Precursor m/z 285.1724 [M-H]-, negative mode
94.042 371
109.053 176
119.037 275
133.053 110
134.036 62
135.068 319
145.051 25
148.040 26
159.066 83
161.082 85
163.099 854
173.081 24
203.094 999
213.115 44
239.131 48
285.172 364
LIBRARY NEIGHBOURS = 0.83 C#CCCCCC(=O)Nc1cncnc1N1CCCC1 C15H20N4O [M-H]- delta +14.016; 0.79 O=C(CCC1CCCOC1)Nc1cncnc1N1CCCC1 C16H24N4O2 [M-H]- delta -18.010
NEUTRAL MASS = 286.1794
CANDIDATE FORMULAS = C16H22N4O (+1.1 ppm), C13H23FN4O2 (-2.9 ppm), C11H22F4N4 (+5.6 ppm); 10 CHNOPSFCl formulas within 10 ppm
FORMULA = C16H22N4O
FRAGMENTS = 203.094 C10H11N4O-, 163.099 C8H11N4-, 135.068 C6H7N4-, 119.037 C5H3N4-, 94.042 C4H4N3-
SMILES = O=C(CC1C=CCCC1)Nc1cncnc1N1CCCC1
INSTRUMENT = Bruker timsTOF Pro 2
COLLISION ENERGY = 40 eV
CCS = 175.3
